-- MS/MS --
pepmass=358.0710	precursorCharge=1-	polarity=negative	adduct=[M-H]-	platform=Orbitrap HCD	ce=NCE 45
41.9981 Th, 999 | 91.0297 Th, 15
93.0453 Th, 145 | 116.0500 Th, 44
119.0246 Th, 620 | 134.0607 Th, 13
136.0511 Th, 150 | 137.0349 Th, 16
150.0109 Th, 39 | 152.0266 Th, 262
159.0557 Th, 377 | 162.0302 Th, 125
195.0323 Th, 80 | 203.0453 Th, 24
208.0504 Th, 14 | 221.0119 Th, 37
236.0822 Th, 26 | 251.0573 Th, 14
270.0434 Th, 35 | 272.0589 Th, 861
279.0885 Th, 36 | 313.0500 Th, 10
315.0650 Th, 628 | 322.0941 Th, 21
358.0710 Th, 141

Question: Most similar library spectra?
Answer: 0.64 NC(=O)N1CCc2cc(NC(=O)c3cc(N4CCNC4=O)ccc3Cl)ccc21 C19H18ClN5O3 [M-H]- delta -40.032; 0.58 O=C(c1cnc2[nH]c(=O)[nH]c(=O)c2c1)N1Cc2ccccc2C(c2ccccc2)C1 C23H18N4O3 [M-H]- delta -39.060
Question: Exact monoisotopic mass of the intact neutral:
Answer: 359.0785
Question: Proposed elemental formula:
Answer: C16H14ClN5O3
Question: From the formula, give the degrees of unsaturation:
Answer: 12
Question: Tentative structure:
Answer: C1CN(c2cc(C(=O)Nc3ccc(C(N)=O)nc3)ccc2Cl)C(=O)N1
